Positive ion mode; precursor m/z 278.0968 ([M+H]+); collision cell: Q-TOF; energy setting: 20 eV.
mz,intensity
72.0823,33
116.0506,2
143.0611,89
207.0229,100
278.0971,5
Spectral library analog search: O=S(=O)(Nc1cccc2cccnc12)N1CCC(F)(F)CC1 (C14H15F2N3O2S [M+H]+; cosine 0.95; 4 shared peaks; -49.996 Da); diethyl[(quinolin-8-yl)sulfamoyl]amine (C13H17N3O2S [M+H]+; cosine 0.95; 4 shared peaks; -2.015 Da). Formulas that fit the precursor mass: C11H9F2N7 (+2.8 ppm), C13H15N3O2S (+3.7 ppm), C7H17F2N3O4S (-4.5 ppm); 32 CHNOPSFCl formulas within 10 ppm. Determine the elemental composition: C13H15N3O2S. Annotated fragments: 207.0229 C9H7N2O2S+; 143.0611 C9H7N2+; 72.0823 C4H10N+. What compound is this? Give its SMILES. c1ccc2cccc(NS(=O)(=O)N3CCCC3)c2n1.
